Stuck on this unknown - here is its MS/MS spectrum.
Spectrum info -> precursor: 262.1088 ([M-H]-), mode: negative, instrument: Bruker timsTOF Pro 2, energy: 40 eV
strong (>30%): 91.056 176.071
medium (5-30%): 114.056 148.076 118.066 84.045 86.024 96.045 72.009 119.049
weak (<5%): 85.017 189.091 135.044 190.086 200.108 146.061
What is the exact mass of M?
263.1158
What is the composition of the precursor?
C14H16NO4-
Precursor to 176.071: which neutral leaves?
C4H6O2
Molecular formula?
C14H17NO4
Which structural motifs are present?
carboxylic acid, amide, benzene ring
In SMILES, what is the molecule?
O=C(O)c1cccc(CCNC(=O)C2CCCO2)c1
Name:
3-{2-[(oxolan-2-yl)formamido]ethyl}benzoic acid
